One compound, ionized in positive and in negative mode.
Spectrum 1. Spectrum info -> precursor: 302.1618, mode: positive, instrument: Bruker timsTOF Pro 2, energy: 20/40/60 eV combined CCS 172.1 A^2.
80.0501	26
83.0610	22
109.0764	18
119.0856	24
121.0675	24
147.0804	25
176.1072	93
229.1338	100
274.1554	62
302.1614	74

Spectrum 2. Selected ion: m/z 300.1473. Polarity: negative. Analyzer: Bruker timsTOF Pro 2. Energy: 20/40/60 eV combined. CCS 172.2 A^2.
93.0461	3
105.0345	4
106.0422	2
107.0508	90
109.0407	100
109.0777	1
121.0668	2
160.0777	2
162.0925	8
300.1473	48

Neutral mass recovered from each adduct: 301.1545 from 302.1618 as [M+H]+; 301.1546 from 300.1473 as [M-H]-.
{"formula": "C15H19N5O2", "fragments": "from the [M-H]- precursor, 162.0925 C10H12NO-, 109.0407 C5H5N2O-, 107.0508 C7H7O-, 105.0345 C7H5O-", "smiles": "Cc1ccc2c(c1)CN(Cc1cn(CC(N)=O)nn1)CCO2"}
